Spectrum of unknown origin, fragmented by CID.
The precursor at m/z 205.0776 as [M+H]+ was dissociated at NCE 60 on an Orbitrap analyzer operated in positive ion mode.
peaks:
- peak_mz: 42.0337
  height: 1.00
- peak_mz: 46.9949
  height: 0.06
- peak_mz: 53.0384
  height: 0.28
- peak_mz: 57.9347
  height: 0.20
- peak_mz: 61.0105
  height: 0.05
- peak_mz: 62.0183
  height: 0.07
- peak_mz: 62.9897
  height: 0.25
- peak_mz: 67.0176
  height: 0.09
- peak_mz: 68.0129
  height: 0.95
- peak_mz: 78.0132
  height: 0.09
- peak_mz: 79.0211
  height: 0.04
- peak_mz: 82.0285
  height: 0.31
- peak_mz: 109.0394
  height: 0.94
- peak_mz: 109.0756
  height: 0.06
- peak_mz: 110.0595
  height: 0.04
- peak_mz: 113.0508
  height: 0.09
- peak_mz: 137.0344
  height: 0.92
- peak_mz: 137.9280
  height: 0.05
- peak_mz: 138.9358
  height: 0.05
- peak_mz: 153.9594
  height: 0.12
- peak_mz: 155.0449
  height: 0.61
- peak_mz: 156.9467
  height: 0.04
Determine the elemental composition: C8H10F2N2O2. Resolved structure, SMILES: CCn1nc(C)c(C(=O)O)c1C(F)F.
